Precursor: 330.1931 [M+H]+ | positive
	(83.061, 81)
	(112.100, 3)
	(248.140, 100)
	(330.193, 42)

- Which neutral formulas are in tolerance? C17H23N5O2 (+2.0 ppm), C13H28FNO7 (+2.6 ppm), C12H29FN3O4P (-6.5 ppm), C10H28FN7S2 (+8.1 ppm), C15H22F3N5 (+9.4 ppm); 26 CHNOPSFCl formulas within 10 ppm
- What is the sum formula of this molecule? C17H23N5O2
- Product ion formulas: 248.140 C13H18N3O2+, 112.100 C6H12N2+, 83.061 C4H7N2+
- 2D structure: CCN1CCN(C(=O)c2cc(C)nc(O)c2)CC1c1nccn1C
- Which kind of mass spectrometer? Bruker timsTOF Pro 2
- Energy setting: 20 eV
- Collision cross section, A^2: 179.2
